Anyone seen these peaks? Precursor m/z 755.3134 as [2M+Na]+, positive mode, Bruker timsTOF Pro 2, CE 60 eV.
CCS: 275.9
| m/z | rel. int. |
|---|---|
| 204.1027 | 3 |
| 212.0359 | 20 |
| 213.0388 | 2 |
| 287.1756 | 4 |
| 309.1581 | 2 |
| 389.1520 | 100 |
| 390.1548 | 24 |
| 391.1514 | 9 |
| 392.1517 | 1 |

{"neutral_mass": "366.1613", "formula": "C18H26N2O4S", "groups": "sulfone; urea; benzene ring; piperidine", "smiles": "CS(=O)(=O)CC1(CNC(=O)N2CCC(Oc3ccccc3)CC2)CC1"}
